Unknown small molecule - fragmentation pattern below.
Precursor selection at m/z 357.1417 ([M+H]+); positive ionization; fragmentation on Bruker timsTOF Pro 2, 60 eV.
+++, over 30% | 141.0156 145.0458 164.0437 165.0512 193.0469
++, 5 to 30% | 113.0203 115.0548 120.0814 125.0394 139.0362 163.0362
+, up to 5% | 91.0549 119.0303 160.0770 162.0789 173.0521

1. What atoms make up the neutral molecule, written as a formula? C20H18F2N2O2
2. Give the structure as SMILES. CNC(=O)c1cccc(NCc2ccc(-c3c(F)cccc3F)o2)c1C
